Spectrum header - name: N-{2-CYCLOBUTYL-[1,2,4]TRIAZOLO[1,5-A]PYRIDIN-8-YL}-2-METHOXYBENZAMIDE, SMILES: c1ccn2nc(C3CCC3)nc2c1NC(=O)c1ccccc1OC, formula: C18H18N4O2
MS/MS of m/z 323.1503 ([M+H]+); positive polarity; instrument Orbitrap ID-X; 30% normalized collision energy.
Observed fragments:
```text
135.0441:100
199.0980:3
277.1088:12
295.1190:2
305.1400:68
323.1502:35
```
